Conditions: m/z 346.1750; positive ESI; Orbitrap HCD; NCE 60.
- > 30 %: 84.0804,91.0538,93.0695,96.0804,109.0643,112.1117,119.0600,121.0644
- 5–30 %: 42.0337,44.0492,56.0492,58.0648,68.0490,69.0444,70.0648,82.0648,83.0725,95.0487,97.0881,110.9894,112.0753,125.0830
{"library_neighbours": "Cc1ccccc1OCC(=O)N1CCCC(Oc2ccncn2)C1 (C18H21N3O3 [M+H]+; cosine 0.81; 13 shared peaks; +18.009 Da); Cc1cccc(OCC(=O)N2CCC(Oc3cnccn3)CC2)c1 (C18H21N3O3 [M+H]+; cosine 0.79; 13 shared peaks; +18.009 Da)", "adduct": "[M+H]+", "candidate_formulas": "C16H25F2N3OS (-2.7 ppm), C18H23N3O4 (-3.3 ppm), C11H28N3O7P (+3.6 ppm), C14H19N9O2 (+4.5 ppm); 21 CHNOPSFCl formulas within 5 ppm", "formula": "C18H23N3O4", "fragments": "121.0644 C8H9O+; 119.0600 C7H7N2+; 112.1117 C7H14N+; 109.0643 C7H9O+; 96.0804 C6H10N+; 93.0695 C7H9+; 91.0538 C7H7+; 84.0804 C5H10N+", "diagnostic_ions": "84.0804 = tetrahydropyridinium (piperidine type)", "smiles": "Cc1cccc(OCC(=O)N2CCCC(OCc3nc(C)no3)C2)c1", "name": "1-{3-[(3-METHYL-1,2,4-OXADIAZOL-5-YL)METHOXY]PIPERIDIN-1-YL}-2-(3-METHYLPHENOXY)ETHAN-1-ONE"}
